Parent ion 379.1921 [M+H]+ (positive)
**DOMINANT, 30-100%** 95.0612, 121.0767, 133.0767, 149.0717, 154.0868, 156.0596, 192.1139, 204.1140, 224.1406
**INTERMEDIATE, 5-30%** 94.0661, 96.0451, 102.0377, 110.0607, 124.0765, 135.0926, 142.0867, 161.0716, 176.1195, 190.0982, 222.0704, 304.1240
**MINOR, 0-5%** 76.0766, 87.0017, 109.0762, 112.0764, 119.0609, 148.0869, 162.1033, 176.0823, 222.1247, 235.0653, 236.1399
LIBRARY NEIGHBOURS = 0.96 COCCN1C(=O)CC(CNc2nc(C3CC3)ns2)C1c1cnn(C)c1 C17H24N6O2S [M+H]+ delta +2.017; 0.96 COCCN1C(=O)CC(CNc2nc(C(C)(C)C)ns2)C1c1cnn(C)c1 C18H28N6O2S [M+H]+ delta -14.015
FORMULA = C17H26N6O2S
PRECURSOR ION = C17H27N6O2S+
GROUPS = lactam, methoxy, pyrazole
SMILES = COCCN1C(=O)CC(CNc2nc(C(C)C)ns2)C1c1cnn(C)c1
INSTRUMENT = Bruker timsTOF Pro 2
COLLISION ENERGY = 40 eV
CCS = 188.0
